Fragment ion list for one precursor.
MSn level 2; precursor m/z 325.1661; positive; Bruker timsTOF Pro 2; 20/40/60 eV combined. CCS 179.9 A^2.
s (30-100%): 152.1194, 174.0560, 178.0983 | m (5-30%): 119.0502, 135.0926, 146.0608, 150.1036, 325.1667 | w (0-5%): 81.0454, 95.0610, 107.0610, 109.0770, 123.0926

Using [M+H]+, the arithmetic 325.1661 - 1.0073 gives 324.1588 Da for M.
Accurate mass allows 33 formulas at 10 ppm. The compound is C18H20N4O2 (+0.6 ppm, 11 rings plus double bonds).
Product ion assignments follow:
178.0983 C9H12N3O+, loss of C9H9NO
174.0560 C10H8NO2+, loss of C8H13N3
152.1194 C8H14N3+, loss of C10H7NO2
150.1036 C8H12N3+, loss of C10H9NO2
146.0608 C9H8NO+, loss of C9H13N3O
135.0926 C8H11N2+, loss of C10H10N2O2
95.0610 C5H7N2+, loss of C13H14N2O2
81.0454 C4H5N2+, loss of C14H16N2O2
The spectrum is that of 5-methoxy-2-[4-(1H-pyrazol-5-yl)piperidine-1-carbonyl]-1H-indole, C18H20N4O2, SMILES COc1ccc2[nH]c(C(=O)N3CCC(c4ccn[nH]4)CC3)cc2c1.
